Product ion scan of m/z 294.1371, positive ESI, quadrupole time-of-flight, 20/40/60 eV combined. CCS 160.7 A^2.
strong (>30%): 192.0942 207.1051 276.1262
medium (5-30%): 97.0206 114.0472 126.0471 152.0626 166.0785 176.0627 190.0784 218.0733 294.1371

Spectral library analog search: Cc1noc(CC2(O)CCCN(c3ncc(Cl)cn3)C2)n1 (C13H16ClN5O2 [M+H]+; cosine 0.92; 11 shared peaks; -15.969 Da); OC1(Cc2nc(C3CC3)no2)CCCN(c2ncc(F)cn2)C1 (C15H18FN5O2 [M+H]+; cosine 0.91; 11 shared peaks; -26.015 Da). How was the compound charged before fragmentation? [M+H]+. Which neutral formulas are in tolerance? C12H21ClFN3O2 (-2.8 ppm), C13H16FN5O2 (+3.5 ppm), C10H20FN5O2S (-8.0 ppm), C8H14F3N9 (-8.9 ppm); 24 CHNOPSFCl formulas within 10 ppm. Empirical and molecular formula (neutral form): C13H16FN5O2. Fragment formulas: 276.1262 C13H15FN5O+, 192.0942 C10H11FN3+, 176.0627 C9H7FN3+, 166.0785 C8H9FN3+, 152.0626 C7H7FN3+, 126.0471 C5H5FN3+, 114.0472 C4H5FN3+, 97.0206 C4H2FN2+. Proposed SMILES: Cc1noc(CC2(O)CCCN(c3ncc(F)cn3)C2)n1. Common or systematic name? 1-(5-fluoropyrimidin-2-yl)-3-[(3-methyl-1,2,4-oxadiazol-5-yl)methyl]piperidin-3-ol.
